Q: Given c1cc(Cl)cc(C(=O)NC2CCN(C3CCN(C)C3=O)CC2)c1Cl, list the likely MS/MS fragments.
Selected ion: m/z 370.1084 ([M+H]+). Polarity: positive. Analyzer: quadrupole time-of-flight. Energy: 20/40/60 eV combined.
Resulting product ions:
99.0922 7 C5H11N2+
110.0973 8 C7H12N+
127.0873 21 C6H11N2O+
144.9615 2 C6H3Cl2+
172.9566 18 C7H3Cl2O+
181.1345 15 C10H17N2O+
242.0144 5 C11H10Cl2NO+
256.0297 4 C12H12Cl2NO+
299.0722 26 C14H17Cl2N2O+
370.1088 100 C17H22Cl2N3O2+
